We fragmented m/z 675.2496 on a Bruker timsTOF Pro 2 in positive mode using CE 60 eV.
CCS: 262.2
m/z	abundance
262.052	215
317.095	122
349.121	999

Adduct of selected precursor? [2M+Na]+. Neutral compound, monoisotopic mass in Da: 326.1300. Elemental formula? C15H22N2O4S. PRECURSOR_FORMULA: C30H44N4NaO8S2+. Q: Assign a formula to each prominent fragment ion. 262.052 C11H13NNaO3S+. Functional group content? ester, methoxy, urea, morpholine, thiophene. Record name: methyl 5-tert-butyl-2-[(morpholine-4-carbonyl)amino]thiophene-3-carboxylate. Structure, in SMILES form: COC(=O)c1cc(C(C)(C)C)sc1NC(=O)N1CCOCC1.
